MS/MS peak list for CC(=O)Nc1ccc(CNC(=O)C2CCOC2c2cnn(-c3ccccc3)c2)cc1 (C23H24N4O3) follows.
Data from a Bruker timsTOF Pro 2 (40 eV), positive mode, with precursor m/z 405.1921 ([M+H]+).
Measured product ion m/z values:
m/e	94.0652	104.0501	106.0655	107.0494	145.0767	148.0763	163.0872	170.0972	185.1075	191.0823	197.1079	215.1185
INTENSITY	4	3	100	3	3	43	4	4	2	14	11	43
Collision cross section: 192.2
